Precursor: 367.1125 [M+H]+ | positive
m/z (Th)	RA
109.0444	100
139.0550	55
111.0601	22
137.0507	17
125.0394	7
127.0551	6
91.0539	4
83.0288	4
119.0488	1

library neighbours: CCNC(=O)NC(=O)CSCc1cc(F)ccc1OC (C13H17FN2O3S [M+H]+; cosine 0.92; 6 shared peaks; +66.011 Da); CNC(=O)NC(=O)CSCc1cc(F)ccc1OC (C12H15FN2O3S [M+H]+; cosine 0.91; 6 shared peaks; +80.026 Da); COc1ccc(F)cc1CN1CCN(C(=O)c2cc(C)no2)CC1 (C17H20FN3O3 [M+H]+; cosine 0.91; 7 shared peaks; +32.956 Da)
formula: C17H19FN2O4S
precursor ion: C17H20FN2O4S+
fragments: 139.0550 C8H8FO+; 127.0551 C7H8FO+; 125.0394 C7H6FO+; 111.0601 C7H8F+; 109.0444 C7H6F+
rdbe: 9
name: 1-[(3-FLUORO-4-METHOXYPHENYL)METHYL]-3-(PYRROLIDINE-1-SULFONYL)-1,2-DIHYDROPYRIDIN-2-ONE
smiles: COc1ccc(Cn2cccc(S(=O)(=O)N3CCCC3)c2=O)cc1F
instrument: Orbitrap ID-X
collision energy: 60% (normalized)
